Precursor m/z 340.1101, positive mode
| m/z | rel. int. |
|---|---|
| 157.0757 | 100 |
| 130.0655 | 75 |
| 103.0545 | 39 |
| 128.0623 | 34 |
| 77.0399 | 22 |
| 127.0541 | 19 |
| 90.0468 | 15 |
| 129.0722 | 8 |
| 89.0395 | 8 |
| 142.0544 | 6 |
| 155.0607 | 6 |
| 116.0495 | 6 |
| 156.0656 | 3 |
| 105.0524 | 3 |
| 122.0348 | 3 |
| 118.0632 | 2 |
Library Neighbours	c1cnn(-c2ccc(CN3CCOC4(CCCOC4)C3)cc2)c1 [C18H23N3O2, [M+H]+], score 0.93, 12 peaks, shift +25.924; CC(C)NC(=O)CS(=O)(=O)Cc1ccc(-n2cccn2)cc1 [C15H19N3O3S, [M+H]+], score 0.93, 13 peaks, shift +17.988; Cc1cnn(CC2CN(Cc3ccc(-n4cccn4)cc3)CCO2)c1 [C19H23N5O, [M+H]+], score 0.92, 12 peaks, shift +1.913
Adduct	[M+H]+
Formula	C18H17N3O2S
Diagnostic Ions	77.0399 = phenyl
Groups	amide, benzene ring, pyrazole
Smiles	c1cc(-n2cccn2)ccc1CS(=O)CC(=O)Nc1ccccc1
Instrument	Bruker timsTOF Pro 2
Collision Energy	60 eV
Ccs	167.2
